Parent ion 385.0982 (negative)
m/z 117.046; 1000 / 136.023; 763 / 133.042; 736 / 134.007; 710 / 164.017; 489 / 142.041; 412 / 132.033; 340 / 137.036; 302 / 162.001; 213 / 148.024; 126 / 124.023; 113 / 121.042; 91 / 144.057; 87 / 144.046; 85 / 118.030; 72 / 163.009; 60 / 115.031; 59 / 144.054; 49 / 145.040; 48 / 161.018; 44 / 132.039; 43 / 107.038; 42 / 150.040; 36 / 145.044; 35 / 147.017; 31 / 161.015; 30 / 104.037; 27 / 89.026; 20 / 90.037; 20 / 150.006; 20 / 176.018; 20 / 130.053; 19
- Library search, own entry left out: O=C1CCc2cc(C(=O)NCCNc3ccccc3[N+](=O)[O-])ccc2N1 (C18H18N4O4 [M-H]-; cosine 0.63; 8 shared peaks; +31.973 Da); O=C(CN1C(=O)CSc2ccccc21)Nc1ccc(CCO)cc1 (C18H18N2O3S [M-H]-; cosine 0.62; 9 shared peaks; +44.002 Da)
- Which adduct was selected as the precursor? [M-H]-
- Formula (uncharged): C18H18N4O4S
- What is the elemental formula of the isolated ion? C18H17N4O4S-
- Identify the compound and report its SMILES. O=C(CN1C(=O)CSc2ccccc21)NCCNc1ccccc1[N+](=O)[O-]
- Instrument: Bruker timsTOF Pro 2
- Which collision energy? 60 eV
- Collision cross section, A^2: 186.4
